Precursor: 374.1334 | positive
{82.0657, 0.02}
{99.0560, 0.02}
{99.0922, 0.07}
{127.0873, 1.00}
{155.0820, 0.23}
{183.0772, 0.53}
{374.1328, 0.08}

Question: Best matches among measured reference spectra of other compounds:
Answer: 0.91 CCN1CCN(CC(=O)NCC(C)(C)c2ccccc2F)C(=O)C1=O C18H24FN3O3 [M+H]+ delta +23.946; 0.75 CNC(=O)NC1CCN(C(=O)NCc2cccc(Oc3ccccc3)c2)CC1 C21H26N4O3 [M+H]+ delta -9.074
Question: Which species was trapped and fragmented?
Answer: [M+H]+
Question: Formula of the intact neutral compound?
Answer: C16H18F3N3O4
Question: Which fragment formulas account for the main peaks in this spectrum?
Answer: 155.0820 C7H11N2O2+; 127.0873 C6H11N2O+; 99.0922 C5H11N2+
Question: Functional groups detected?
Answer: amide, lactam, benzene ring, piperazine, trifluoromethyl
Question: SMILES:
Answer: N1(CC(=O)Nc2cccc(OCC(F)(F)F)c2)CCN(CC)C(=O)C1=O
Question: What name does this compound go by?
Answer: 2-(4-ethyl-2,3-dioxopiperazin-1-yl)-N-[3-(2,2,2-trifluoroethoxy)phenyl]acetamide
Question: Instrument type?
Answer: Bruker timsTOF Pro 2
Question: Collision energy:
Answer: stepped 20/40/60 eV
Question: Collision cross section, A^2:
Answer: 189.0
